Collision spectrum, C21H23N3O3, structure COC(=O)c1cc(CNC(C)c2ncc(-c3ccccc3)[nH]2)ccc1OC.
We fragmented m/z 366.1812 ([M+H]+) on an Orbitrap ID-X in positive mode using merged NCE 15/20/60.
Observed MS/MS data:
Major (over 30%): 118.0645 [C8H8N+]; 171.0914 [C11H11N2+]
Moderate (5 to 30%): 91.0538 [C7H7+]; 179.0700 [C10H11O3+]
Minor (up to 5%): 366.1812 [C21H24N3O3+]
